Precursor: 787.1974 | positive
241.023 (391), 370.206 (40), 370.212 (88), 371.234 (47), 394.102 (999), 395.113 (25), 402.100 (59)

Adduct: [2M+H]+
Neutral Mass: 393.0936
Formula: C18H14F3N3O4
Precursor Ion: C36H29F6N6O8+
Rdbe: 12
Instrument: Bruker timsTOF Pro 2
Collision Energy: 40 eV
Ccs: 278.8
